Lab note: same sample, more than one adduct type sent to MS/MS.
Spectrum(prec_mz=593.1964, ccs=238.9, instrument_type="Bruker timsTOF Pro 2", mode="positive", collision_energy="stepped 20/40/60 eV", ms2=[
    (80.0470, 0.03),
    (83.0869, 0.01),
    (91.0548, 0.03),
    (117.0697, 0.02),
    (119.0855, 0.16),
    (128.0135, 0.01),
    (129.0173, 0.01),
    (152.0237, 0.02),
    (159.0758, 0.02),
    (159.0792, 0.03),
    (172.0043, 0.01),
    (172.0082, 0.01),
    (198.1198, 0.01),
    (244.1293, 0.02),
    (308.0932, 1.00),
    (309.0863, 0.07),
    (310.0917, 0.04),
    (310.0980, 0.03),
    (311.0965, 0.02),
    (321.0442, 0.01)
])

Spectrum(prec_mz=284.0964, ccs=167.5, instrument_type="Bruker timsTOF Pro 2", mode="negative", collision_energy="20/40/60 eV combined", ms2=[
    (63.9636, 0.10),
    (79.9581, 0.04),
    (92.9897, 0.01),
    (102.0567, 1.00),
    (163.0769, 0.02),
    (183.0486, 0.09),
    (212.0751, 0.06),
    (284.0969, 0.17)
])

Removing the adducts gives 285.1036 from 593.1964 as [2M+Na]+; 285.1037 from 284.0964 as [M-H]-.
What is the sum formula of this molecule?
C13H19NO4S
What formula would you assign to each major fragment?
from the [2M+Na]+ precursor, 308.0932 C13H19NNaO4S+; 119.0855 C9H11+; 80.0470 C3H7NNa+
Known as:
2-[N-methyl(4-ethylphenyl)methanesulfonamido]propanoic acid
Tentative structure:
CCc1ccc(CS(=O)(=O)N(C)C(C)C(=O)O)cc1
